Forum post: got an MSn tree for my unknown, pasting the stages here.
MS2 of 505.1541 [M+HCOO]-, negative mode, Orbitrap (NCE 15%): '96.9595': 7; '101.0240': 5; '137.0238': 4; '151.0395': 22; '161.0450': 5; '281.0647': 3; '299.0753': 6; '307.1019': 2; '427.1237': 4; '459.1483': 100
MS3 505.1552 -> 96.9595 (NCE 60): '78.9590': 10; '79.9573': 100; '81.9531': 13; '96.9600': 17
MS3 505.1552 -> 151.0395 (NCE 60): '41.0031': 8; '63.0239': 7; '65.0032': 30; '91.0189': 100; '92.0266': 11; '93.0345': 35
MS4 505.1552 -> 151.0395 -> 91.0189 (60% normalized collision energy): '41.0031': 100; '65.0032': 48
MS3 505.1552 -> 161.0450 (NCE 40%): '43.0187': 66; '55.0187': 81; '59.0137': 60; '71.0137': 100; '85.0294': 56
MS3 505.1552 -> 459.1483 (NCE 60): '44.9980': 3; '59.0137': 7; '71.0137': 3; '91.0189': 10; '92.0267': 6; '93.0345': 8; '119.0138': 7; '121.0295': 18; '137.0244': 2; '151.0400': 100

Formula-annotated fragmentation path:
C21H29O14- -(C13H22O11)-> C8H7O3- -(C2H4O2)-> C6H3O-
C21H29O14- -(C15H20O9)-> C6H9O5-
C21H29O14- -(CH2O2)-> C20H27O12-
{"formula": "C20H28O12", "class": "Carbohydrates and carbohydrate conjugates", "smiles": "COC(=O)c1ccccc1OC1OC(CO)C(O)C(O)C1OC1OC(C)C(O)C(O)C1O"}
